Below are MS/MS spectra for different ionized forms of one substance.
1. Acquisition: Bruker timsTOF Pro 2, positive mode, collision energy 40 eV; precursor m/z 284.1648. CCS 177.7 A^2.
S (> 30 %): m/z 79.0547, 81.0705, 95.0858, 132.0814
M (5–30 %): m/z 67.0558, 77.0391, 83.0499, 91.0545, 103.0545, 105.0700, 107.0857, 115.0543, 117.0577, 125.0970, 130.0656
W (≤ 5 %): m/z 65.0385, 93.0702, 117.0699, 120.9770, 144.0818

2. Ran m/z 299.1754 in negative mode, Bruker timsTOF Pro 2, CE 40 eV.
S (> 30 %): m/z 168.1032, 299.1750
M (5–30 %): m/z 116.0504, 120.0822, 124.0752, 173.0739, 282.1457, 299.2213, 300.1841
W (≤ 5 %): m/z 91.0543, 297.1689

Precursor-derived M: 300.1841 from 284.1648 as [M+H-NH3]+, 300.1827 from 299.1754 as [M-H]-.
So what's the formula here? C18H24N2O2. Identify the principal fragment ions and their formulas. from the [M-H]- precursor, 168.1032 C9H14NO2-; 124.0752 C7H10NO-; 120.0822 C8H10N-; 116.0504 C8H6N-; 91.0543 C7H7-. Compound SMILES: NC1c2ccccc2CC1NC(=O)C1(C2CC2)CCOCC1.
